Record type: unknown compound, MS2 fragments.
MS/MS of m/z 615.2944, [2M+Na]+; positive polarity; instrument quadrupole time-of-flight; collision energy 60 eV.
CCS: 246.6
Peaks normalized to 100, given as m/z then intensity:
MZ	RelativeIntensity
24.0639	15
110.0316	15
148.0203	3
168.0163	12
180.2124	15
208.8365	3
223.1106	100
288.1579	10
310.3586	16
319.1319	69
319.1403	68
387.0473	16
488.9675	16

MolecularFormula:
C18H20N2O2
Molecular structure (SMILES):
CNC(=O)NCc1ccc(-c2ccc3c(c2)CC(C)O3)cc1
Known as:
3-methyl-1-{[4-(2-methyl-2,3-dihydro-1-benzofuran-5-yl)phenyl]methyl}urea
